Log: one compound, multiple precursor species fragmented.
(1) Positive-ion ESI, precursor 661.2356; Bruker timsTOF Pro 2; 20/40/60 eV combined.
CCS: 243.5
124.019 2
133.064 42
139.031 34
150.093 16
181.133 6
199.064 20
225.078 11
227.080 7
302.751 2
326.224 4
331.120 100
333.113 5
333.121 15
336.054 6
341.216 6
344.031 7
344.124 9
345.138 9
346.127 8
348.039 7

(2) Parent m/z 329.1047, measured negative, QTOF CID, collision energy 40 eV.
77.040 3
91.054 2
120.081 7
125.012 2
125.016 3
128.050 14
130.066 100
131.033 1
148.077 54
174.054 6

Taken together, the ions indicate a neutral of 330.1142 from 661.2356 as [2M+H]+, 330.1120 from 329.1047 as [M-H]-.
State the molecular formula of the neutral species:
C18H19ClN2O2
Interpreted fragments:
from the [2M+H]+ precursor, 331.120 C18H20ClN2O2+, 199.064 C9H12ClN2O+, 150.093 C9H12NO+, 139.031 C8H8Cl+, 133.064 C9H9O+
Structure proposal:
Cc1cc(CNC(=O)NC2c3ccccc3CC2O)ccc1Cl
